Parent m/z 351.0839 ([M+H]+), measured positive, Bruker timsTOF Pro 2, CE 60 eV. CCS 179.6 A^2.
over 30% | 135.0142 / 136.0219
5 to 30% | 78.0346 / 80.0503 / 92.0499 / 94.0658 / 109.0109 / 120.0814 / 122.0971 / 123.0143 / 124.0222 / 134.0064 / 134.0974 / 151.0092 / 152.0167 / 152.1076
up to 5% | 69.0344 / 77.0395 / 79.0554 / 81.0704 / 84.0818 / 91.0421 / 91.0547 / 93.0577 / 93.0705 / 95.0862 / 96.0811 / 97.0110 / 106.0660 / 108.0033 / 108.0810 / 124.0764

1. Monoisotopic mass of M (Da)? 350.0759
2. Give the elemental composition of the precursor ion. C16H19N2O3S2+
3. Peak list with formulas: 152.0167 C7H6NOS+, 136.0219 C7H6NS+, 135.0142 C7H5NS+, 134.0064 C7H4NS+, 124.0222 C6H6NS+, 123.0143 C6H5NS+, 92.0499 C6H6N+, 80.0503 C5H6N+
4. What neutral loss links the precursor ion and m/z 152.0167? C9H13NO2S
5. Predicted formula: C16H18N2O3S2
6. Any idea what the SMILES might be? O=S(=O)(c1cnc2ccsc2c1)N1CC2(CCC2)C2COCC21
